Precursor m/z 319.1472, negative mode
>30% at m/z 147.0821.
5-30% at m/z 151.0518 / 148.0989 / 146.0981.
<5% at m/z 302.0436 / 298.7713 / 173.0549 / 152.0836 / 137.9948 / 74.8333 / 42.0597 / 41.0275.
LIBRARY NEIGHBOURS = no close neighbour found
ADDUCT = [M-H]-
FORMULA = C17H21FN2O3
SMILES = NC(=O)C1CC(F)CN1C(=O)COc1ccc2c(c1)CCCC2
NAME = (2S,4R)-4-fluoro-1-[2-(5,6,7,8-tetrahydronaphthalen-2-yloxy)acetyl]pyrrolidine-2-carboxamide
INSTRUMENT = Bruker timsTOF Pro 2
COLLISION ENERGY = 40 eV
